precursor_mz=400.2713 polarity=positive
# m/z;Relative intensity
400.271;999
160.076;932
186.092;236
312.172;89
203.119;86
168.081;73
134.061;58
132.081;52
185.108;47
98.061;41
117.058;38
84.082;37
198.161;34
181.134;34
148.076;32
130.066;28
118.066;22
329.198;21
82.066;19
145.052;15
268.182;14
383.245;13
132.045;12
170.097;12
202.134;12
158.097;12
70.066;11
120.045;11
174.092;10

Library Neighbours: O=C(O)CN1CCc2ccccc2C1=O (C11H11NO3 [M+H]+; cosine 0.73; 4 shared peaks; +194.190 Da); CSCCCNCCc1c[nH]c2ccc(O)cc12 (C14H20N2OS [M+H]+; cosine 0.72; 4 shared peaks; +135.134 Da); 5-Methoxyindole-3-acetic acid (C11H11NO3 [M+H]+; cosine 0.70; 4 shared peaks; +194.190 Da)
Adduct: [M+H]+
Neutral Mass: 399.2634
Formula: C22H33N5O2
Smiles: NC1CCN(c2ccccc2C(=O)NC2CCCN(C(=O)N3CCCC3)C2)CC1
Instrument: Bruker timsTOF Pro 2
Collision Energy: stepped 20/40/60 eV
Ccs: 203.4
